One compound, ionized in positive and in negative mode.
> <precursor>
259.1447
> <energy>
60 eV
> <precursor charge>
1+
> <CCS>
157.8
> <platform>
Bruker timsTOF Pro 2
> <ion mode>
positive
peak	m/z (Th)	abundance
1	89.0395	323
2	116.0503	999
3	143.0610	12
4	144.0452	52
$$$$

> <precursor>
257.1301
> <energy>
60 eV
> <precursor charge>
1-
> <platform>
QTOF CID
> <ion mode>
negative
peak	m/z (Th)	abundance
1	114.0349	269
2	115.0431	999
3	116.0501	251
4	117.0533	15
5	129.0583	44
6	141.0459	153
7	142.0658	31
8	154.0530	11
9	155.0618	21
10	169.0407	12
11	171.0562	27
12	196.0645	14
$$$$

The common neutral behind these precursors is 258.1374 from 259.1447 as [M+H]+; 258.1374 from 257.1301 as [M-H]-.
Q: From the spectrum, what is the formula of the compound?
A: C15H18N2O2
Q: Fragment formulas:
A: from the [M+H]+ precursor, 144.0452 C9H6NO+; 116.0503 C8H6N+
Q: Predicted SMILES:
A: CC1(C)COCCN1C(=O)c1cccc2[nH]ccc12
